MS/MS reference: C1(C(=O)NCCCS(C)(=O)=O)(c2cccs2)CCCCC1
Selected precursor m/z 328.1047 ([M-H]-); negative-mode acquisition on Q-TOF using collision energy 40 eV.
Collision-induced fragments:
strong (>30%): 78.9859 [CH3O2S-] 165.0743 [C10H13S-]
medium (5-30%): 63.9617 [O2S-] 109.0123 [C6H5S-] 137.0433 [C8H9S-] 163.0582 [C10H11S-]
weak (<5%): 120.0112 [C3H6NO2S-]
Ion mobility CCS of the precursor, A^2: 174.2
